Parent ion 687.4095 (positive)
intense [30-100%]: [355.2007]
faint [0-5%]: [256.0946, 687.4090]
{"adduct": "[2M+Na]+", "formula": "C19H28N2O3", "name": "N-[2-(2,3-dihydro-1,4-benzodioxin-6-yl)-2-methylpropyl]-2-methylpiperidine-1-carboxamide", "smiles": "CC1CCCCN1C(=O)NCC(C)(C)c1ccc2c(c1)OCCO2", "instrument": "Bruker timsTOF Pro 2", "collision_energy": "20/40/60 eV combined", "ccs": "251.7"}
